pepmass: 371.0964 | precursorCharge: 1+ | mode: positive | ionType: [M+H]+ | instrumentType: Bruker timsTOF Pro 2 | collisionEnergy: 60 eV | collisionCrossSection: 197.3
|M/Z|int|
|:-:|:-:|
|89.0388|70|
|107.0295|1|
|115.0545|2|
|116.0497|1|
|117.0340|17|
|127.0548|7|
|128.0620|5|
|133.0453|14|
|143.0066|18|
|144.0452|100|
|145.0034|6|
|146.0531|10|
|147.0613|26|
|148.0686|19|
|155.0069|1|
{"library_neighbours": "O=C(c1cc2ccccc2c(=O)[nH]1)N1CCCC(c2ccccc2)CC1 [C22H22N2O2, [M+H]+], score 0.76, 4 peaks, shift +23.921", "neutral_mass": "370.0884", "formula": "C20H16ClFN2O2", "smiles": "O=C(NC1CC(c2ccc(F)c(Cl)c2)C1)c1cc2ccccc2c(=O)[nH]1"}
